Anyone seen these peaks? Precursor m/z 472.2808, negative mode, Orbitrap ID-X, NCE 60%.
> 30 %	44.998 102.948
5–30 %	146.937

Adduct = [M+HCOO]-
Candidate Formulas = C25H37N3O3 (-2.1 ppm), C16H39FN7O3P (-2.4 ppm), C18H42FN5OS2 (+2.6 ppm), C17H39ClFN7O2 (-2.8 ppm), C18H43ClN5O2P (-4.0 ppm); 24 CHNOPSFCl formulas within 5 ppm
Formula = C25H37N3O3
Class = Organic acids and derivatives / Carboxylic acids and derivatives
Smiles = c1cccc(CC(NC(=O)C2CCC(C(C)C)CC2)C(=O)N2CCC(C(N)=O)CC2)c1
